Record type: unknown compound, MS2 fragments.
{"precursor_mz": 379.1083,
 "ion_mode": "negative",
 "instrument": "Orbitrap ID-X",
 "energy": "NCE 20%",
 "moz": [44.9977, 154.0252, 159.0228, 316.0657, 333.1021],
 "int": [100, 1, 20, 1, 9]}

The [M+HCOO]- assignment implies a neutral mass of 379.1083 - 44.9982 = 334.1101 Da.
Elemental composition C15H18N4O3S (+0.4 ppm, RDBE 9), picked from 40 formulas within 5 ppm.
Formulas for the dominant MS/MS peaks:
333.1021 C15H17N4O3S-, loss of formic acid from the adduct (CH2O2)
159.0228 C5H7N2O2S-, loss of C11H12N2O3
Candidate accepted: CCn1cc(S(=O)(=O)N2CCCc3c(C(N)=O)cccc32)cn1, C15H18N4O3S.
